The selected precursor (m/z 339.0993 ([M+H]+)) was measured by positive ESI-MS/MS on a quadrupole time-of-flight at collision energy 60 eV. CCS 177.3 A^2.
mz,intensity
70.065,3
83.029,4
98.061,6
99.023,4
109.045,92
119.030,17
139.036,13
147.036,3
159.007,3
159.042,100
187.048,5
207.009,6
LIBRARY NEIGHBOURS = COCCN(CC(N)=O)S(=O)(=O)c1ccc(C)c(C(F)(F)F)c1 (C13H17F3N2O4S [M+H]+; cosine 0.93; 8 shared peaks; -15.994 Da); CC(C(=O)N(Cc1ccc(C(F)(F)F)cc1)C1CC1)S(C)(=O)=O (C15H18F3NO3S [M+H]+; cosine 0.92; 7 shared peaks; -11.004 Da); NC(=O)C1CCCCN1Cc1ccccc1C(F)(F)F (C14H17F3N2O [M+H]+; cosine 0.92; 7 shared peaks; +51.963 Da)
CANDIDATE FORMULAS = C16H11FN6O2 (-2.2 ppm), C13H17F3N2O3S (+2.4 ppm), C15H18N2O5S (-4.8 ppm); 96 CHNOPSFCl formulas within 10 ppm
FORMULA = C13H17F3N2O3S
FRAGMENTS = 207.009 C8H6F3OS+; 159.042 C8H6F3+; 139.036 C8H5F2+; 119.030 C8H4F+; 98.061 C5H8NO+
SMILES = Cc1ccc(S(=O)(=O)NCC(=O)NC(C)C)cc1C(F)(F)F
